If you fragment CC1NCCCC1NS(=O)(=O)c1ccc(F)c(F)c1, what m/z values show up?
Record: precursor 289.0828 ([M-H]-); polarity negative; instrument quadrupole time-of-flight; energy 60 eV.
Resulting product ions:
strong (>30%): 93.0138 113.0205 128.0316
medium (5-30%): 73.0083 78.9731 130.0199 191.9864 194.0811
weak (<5%): 77.9646 129.0161 191.9951
